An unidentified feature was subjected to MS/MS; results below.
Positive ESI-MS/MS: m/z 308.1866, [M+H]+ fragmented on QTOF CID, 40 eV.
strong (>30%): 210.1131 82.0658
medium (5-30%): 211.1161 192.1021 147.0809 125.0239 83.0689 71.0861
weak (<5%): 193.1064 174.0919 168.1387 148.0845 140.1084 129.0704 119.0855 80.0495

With [M+H]+ as the ion type, we get M = 308.1866 - 1.0073 = 307.1793.
The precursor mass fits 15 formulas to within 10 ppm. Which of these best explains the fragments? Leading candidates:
C17H25NO4 +3.1 ppm, 92%
C15H27F2NOS +3.8 ppm, 72%
C15H22FN5O -4.9 ppm, 69%
C10H22FN7O3 +8.2 ppm, 78%
Most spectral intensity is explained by C17H25NO4; it sits at +3.1 ppm with RDBE 6.
Assign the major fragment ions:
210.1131 C11H16NO3+, loss of C6H10O
192.1021 C11H14NO2+, loss of C6H12O2
147.0809 C10H11O+, loss of C7H15NO3
125.0239 C6H5O3+, loss of C11H21NO
82.0658 C5H8N+, loss of C12H18O4
80.0495 C5H6N+, loss of C12H20O4
71.0861 C5H11+, loss of C12H15NO4
Best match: CC(C)C(C)C(=O)N1CCC(Cc2occc2C(=O)O)CC1 [C17H25NO4]
